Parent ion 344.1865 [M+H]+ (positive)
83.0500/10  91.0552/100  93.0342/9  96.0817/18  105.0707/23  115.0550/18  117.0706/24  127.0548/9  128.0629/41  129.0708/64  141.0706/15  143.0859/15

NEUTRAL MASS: 343.1784
FORMULA: C20H25NO4
FRAGMENTS: 141.0706 C11H9+, 129.0708 C10H9+, 128.0629 C10H8+, 117.0706 C9H9+, 115.0550 C9H7+, 105.0707 C8H9+, 96.0817 C6H10N+, 91.0552 C7H7+
SMILES: O=C(O)C1(C(=O)N2CCCC(CO)(Cc3ccccc3)C2)CC=CC1
INSTRUMENT: Bruker timsTOF Pro 2
COLLISION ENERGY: 60 eV
CCS: 177.1
